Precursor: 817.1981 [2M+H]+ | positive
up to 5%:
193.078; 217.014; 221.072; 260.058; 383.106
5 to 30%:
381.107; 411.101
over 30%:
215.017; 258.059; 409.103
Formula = C22H17FN2O3S
Name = 3-(2-fluorophenyl)-4-{4H-thieno[3,2-c]chromene-2-carbonyl}piperazin-2-one
Smiles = O=C1NCCN(C(=O)c2cc3c(s2)-c2ccccc2OC3)C1c1ccccc1F
Instrument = Bruker timsTOF Pro 2
Collision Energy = stepped 20/40/60 eV
Ccs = 270.6
